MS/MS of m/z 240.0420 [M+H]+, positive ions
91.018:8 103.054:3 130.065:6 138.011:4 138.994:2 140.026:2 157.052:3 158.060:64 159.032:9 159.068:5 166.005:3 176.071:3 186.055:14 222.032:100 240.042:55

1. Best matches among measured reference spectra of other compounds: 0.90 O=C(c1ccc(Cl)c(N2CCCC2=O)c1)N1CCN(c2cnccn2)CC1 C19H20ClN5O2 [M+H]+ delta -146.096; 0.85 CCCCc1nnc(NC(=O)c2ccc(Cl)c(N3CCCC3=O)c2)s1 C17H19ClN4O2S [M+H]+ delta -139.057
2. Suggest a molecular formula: C11H10ClNO3
3. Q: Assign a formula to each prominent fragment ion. 222.032 C11H9ClNO2+; 186.055 C11H8NO2+; 159.032 C9H5NO2+; 158.060 C10H8NO+; 91.018 C6H3O+
4. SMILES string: O=C(O)c1ccc(Cl)c(N2CCCC2=O)c1
5. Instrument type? Orbitrap ID-X
6. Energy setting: merged NCE 20/30/60
